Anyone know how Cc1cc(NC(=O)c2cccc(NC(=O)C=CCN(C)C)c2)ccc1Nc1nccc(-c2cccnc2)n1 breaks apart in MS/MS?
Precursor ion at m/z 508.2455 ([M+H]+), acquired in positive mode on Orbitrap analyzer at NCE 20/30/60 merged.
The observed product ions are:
strong (>30%): 112.0756 [C6H10NO+] 186.0551 [C11H8NO2+]
medium (5-30%): 82.0650 [C5H8N+] 84.0806 [C5H10N+] 94.0650 [C6H8N+] 120.0444 [C7H6NO+] 130.0652 [C9H8N+] 132.0807 [C9H10N+] 158.0602 [C10H8NO+] 160.0759 [C10H10NO+] 176.0710 [C10H10NO2+] 231.1130 [C13H15N2O2+] 508.2447 [C29H30N7O2+]
weak (<5%): 188.0709 [C11H10NO2+] 261.1142 [C16H13N4+] 463.1871 [C27H23N6O2+]
